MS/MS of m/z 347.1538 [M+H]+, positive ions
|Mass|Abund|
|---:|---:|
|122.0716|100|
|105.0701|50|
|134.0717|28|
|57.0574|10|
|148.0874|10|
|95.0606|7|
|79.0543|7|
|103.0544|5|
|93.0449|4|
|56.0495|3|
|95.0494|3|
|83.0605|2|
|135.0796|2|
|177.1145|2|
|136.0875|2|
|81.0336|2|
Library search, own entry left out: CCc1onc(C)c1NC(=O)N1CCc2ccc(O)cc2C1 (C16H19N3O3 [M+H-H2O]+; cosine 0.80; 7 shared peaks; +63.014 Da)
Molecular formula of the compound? C17H22N4O2S
State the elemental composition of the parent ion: C17H23N4O2S+
Precursor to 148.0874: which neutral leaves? C9H13NO2S
In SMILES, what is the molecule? Cc1ccc(N2CC(N(C)S(=O)(=O)CCc3ccccc3)C2)nn1
Instrument: Orbitrap ID-X
CE: 60% (normalized)
